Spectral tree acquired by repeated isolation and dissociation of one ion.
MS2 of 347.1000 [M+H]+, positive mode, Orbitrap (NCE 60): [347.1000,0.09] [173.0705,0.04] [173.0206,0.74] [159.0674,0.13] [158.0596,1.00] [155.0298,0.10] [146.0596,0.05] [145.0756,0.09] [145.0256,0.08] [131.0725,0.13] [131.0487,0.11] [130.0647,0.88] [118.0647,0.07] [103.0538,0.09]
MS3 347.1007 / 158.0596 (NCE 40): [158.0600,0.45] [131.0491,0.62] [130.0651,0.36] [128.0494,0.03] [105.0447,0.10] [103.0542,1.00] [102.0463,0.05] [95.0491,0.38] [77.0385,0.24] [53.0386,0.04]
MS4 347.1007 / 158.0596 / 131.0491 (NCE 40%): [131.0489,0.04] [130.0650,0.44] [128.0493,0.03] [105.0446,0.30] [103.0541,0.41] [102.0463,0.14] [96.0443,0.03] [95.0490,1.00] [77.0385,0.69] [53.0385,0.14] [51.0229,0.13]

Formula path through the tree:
C18H14F3N2O2+, minus C8H6F3NO gives C10H8NO+, minus CHN gives C9H7O+
- Formula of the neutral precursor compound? C18H13F3N2O2
- Structure, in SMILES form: O=C(NCc1ccc(-c2ccco2)nc1)c1cccc(C(F)(F)F)c1
